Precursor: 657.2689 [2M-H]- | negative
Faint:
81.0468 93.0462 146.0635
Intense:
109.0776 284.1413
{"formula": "C17H19N3O4", "fragments": "284.1413 C16H18N3O2-; 109.0776 C6H9N2-; 81.0468 C4H5N2-", "smiles": "CCCc1cc(C(=O)NC(C(=O)O)c2ccc3c(c2)CCO3)[nH]n1", "name": "2-(2,3-dihydro-1-benzofuran-5-yl)-2-[(3-propyl-1H-pyrazol-5-yl)formamido]acetic acid", "instrument": "Bruker timsTOF Pro 2", "collision_energy": "60 eV", "ccs": "258.9"}
